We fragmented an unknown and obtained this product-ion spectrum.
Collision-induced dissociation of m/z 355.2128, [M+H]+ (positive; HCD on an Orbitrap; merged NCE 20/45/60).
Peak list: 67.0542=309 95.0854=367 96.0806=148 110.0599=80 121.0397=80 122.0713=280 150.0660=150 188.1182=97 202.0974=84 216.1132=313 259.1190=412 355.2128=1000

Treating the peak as [M+H]+ leaves a neutral of 355.2128 - 1.0073 = 354.2055 Da.
Mass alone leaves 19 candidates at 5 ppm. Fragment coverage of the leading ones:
C20H26N4O2 -0.1 ppm, 100%
C11H28FN8O2P -0.5 ppm, 70%
C10H24F2N10O2 +1.0 ppm, 78%
C13H23FN10O +4.2 ppm, 82%
Final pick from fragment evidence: C20H26N4O2, at -0.1 ppm, RDBE 10.
Which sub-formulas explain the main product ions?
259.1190 C13H15N4O2+, loss of C7H12
216.1132 C12H14N3O+, loss of C8H13NO
150.0660 C7H8N3O+, loss of C13H19NO
122.0713 C6H8N3+, loss of C14H19NO2
96.0806 C6H10N+, loss of C14H17N3O2
95.0854 C7H11+, loss of C13H16N4O2
67.0542 C5H7+, loss of C15H20N4O2
Cleaved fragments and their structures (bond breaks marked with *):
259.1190 *C(=O)N1CCC2(C1)CN(c1ncc3c(n1)COC3)C2
216.1132 *CCC1(C*)CN(c2ncc3c(n2)COC3)C1
95.0854 *C1CCCC2CC12
67.0542 *CCC1CC1*
Hence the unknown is O=C(C1CCCC2CC21)N1CCC2(C1)CN(c1ncc3c(n1)COC3)C2, corresponding to C20H26N4O2.
